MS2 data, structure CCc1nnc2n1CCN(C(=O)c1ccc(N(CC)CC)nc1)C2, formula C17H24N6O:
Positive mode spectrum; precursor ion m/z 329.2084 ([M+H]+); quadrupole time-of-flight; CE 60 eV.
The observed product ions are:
72.0817:0.079,78.0346:0.129,80.0503:0.042,92.0376:0.041,93.0453:0.273,94.0659:0.171,106.0663:0.040,108.0447:0.045,119.0611:0.058,120.0692:0.047,121.0399:0.076,121.0768:0.095,122.0624:0.041,122.0970:0.134,133.0761:0.056,134.0845:0.247,149.0716:0.736,149.1091:0.045,151.0988:0.060,177.1027:1.000
Collision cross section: 188.5
